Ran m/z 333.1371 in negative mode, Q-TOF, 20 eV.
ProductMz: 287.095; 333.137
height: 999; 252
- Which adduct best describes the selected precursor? [M-H]-
- Determine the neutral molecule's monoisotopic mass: 334.1441
- Anyone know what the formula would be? C16H19FN4O3
- Which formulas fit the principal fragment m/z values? 287.095 C14H12FN4O2-
- In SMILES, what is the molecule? CCCCc1nc(NC(=O)c2cncc(F)c2)c(C(=O)OCC)[nH]1
